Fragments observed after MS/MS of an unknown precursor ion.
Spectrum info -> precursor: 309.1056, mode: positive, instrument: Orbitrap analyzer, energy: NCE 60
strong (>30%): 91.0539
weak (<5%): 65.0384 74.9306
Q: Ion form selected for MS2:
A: [M+H]+
Q: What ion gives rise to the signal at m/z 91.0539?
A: C7H7+
Q: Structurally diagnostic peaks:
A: 91.0539 = benzyl/tropylium
Q: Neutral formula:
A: C18H16N2OS
Q: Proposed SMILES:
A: Cc1ccc2c(c1)N=C1C(CC(=O)N1Cc1ccccc1)S2
